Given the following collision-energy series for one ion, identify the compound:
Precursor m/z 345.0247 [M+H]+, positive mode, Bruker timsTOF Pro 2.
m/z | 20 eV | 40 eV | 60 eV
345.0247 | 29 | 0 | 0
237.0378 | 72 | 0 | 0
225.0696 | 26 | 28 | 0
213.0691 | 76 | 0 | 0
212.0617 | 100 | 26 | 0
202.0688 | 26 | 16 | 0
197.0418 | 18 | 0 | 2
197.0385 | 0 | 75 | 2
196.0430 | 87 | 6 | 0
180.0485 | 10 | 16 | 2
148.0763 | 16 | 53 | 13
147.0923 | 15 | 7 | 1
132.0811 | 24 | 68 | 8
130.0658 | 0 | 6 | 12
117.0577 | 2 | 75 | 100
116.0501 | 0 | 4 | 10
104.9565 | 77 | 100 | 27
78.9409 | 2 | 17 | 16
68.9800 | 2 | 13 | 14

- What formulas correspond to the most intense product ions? 225.0696 C10H13N2O2S+; 213.0691 C9H13N2O2S+; 212.0617 C9H12N2O2S+; 197.0385 C8H9N2O2S+; 196.0430 C9H10NO2S+; 180.0485 C9H10NOS+; 132.0811 C9H10N+; 130.0658 C9H8N+
- Composition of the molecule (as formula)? C12H13ClN4O2S2
- Name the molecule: 1-[(5-chloro-1,2,3-thiadiazol-4-yl)methyl]-2-methyl-2,3-dihydro-1H-indole-5-sulfonamide
- Can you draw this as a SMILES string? CC1Cc2cc(S(N)(=O)=O)ccc2N1Cc1nnsc1Cl
